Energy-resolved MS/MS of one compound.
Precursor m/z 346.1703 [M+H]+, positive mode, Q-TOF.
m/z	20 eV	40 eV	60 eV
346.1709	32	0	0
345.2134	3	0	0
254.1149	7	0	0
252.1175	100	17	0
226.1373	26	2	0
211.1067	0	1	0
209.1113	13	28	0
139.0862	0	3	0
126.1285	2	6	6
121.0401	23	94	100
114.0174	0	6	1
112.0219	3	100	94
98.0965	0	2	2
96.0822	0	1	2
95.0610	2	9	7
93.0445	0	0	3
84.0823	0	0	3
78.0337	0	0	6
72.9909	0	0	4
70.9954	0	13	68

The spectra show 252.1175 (C12H18N3OS+) as the strongest signal at low energy, with 121.0401 (C6H5N2O+) taking its place at high energy.
1. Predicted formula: C17H23N5OS
2. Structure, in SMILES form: Cc1nc(CN2CCC(CNC(=O)Nc3cccnc3)CC2)cs1
3. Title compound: 3-({1-[(2-methyl-1,3-thiazol-4-yl)methyl]piperidin-4-yl}methyl)-1-(pyridin-3-yl)urea
